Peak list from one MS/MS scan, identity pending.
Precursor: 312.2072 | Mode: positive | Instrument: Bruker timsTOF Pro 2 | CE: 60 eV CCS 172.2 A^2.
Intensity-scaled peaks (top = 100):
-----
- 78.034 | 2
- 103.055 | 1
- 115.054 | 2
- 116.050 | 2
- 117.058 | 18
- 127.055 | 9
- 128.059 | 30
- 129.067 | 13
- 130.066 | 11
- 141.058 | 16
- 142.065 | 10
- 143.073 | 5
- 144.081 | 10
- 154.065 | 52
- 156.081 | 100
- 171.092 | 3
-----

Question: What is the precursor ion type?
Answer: [M+H]+
Question: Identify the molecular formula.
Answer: C19H25N3O
Question: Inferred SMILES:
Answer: CCCN1CC(CNCc2cc(C)c3ncccc3c2)CC1=O
Question: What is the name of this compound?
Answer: 4-({[(8-methylquinolin-6-yl)methyl]amino}methyl)-1-propylpyrrolidin-2-one
